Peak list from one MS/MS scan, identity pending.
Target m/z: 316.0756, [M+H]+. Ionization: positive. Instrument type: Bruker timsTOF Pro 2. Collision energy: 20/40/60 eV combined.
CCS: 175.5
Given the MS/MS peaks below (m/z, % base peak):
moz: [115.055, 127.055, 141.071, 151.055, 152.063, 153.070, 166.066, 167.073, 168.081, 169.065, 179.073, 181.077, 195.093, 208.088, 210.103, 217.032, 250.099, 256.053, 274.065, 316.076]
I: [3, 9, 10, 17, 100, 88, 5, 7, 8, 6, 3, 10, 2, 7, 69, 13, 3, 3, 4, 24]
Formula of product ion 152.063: C12H8+. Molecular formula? C15H13N3O3S. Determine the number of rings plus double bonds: 11. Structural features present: aniline nitrogen, sulfonamide, benzene ring. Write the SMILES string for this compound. Cc1nc(NS(=O)(=O)c2ccc(-c3ccccc3)cc2)no1.
